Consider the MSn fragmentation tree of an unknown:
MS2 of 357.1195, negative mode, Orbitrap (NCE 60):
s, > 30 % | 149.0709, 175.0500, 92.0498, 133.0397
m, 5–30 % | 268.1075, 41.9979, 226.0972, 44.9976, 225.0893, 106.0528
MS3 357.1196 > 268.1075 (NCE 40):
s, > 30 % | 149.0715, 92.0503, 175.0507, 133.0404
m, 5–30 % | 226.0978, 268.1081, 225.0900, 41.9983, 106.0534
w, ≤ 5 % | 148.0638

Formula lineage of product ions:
C17H17N4O5- -(C2H3NO3)-> C15H14N3O2-
{"adduct": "[M+HCOO]-", "formula": "C16H16N4O3", "smiles": "CC(=O)Nc1ccc(NC(=O)c2ccc(NC(N)=O)cc2)cc1"}
